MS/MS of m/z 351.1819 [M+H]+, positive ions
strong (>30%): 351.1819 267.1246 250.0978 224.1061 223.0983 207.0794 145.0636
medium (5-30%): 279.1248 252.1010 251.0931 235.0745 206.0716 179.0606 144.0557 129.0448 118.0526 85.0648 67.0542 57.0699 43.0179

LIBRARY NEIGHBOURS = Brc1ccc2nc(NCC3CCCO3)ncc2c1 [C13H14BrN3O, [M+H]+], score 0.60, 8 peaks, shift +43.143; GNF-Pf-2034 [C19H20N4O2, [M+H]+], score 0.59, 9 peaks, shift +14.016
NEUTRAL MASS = 350.1743
CANDIDATE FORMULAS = C13H27F4N2O2P (0.0 ppm), C20H22N4O2 (+1.0 ppm), C16H27FO7 (+1.5 ppm), C15H25F3N4S (-1.7 ppm); 25 CHNOPSFCl formulas within 5 ppm
FORMULA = C20H22N4O2
FRAGMENTS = 267.1246 C15H15N4O+; 250.0978 C15H12N3O+; 223.0983 C13H11N4+; 206.0716 C13H8N3+; 145.0636 C8H7N3+
DIAGNOSTIC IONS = 57.0699 = butyl cation
GROUPS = methoxy; aniline nitrogen; benzene ring; pyrimidine
SMILES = COc1cccc(Nc2nc(NCC3CCCO3)c3ccccc3n2)c1
INSTRUMENT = Orbitrap ID-X, MSn scans merged into one pseudo-MS2
COLLISION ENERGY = NCE 20/40/60 merged
